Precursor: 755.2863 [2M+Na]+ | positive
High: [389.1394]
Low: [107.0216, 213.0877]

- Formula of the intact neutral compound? C20H19FN4O2
- Composition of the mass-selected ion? C40H38F2N8NaO4+
- Proposed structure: O=C1NCCN1Cc1ccccc1NCc1ncc(-c2cccc(F)c2)o1
- MS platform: Bruker timsTOF Pro 2
- Energy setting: 20/40/60 eV combined
- CCS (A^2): 272.0
